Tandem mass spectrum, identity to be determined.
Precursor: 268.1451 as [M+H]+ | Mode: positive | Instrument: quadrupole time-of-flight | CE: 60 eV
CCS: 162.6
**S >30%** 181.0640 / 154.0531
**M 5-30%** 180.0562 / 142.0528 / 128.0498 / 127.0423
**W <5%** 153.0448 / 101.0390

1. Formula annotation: C16H17N3O
2. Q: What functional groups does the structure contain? methoxy, aniline nitrogen, nitrile, benzene ring, pyridine, piperidine
3. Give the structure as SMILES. C1CC(OC)CCN1c1c(C#N)cnc2ccccc12
